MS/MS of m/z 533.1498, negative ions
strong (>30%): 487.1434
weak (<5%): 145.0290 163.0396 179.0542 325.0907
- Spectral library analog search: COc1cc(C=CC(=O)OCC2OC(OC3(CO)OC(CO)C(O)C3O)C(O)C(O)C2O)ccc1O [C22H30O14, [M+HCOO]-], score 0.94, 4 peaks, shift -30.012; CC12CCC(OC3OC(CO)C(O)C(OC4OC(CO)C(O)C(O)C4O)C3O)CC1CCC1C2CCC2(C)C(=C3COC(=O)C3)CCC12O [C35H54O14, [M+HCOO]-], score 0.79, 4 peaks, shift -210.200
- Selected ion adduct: [M+HCOO]-
- Predicted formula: C21H28O13
- Which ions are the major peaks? 487.1434 C21H27O13-
- Observed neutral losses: CH2O2 (formic acid from the adduct) to 487.1434
- Motif-indicating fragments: 163.0396 = coumarate
- DBE: 8
- Proposed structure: O=C(C=Cc1ccc(O)cc1)OCC1OC(OC2(CO)OC(CO)C(O)C2O)C(O)C(O)C1O
- Instrument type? Orbitrap ID-X
- Which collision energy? 15% (normalized)
